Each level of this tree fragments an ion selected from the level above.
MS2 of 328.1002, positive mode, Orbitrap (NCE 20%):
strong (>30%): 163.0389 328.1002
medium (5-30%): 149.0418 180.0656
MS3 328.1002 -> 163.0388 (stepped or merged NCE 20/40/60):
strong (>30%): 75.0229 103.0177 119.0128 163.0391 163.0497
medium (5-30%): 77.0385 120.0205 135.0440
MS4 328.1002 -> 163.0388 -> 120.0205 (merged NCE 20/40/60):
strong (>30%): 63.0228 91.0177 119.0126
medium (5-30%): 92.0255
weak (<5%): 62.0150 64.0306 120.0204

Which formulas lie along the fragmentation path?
C18H18NO3S+ -(C9H11NS)-> C9H7O3+ -(C2H3O)-> C7H4O2+
- So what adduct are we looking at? [M+H-H2O]+
- Elemental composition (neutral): C18H19NO4S
- Structure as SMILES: c1cc(C(=O)OC)ccc1C(=O)NCC1(O)CCCc2sccc21
